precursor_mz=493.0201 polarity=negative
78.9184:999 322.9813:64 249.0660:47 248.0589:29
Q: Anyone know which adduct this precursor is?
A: [M-H]-
Q: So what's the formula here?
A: C24H16BrFN2O4
Q: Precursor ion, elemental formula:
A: C24H15BrFN2O4-
Q: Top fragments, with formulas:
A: 249.0660 C15H9N2O2-, 78.9184 Br-
Q: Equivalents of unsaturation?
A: 17
Q: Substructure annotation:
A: carboxylic acid; amide; benzene ring; aryl fluoride; aryl bromide
Q: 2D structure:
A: O=C(O)Cc1ccc2oc(-c3ccc(NC(=O)C=Cc4ccc(Br)cc4)c(F)c3)nc2c1
Q: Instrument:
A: Orbitrap ID-X
Q: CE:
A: NCE 60%
